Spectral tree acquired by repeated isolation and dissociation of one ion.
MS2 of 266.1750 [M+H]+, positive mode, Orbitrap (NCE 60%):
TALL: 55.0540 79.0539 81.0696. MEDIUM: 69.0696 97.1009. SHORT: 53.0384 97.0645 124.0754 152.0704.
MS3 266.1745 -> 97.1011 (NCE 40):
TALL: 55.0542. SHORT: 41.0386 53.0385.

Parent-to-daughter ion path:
C15H24NO3+ -(C8H11NO3)-> C7H13+
{"formula": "C15H23NO3", "smiles": "CC1CCC(NC(=O)C2CC=CCC2C(=O)O)CC1"}
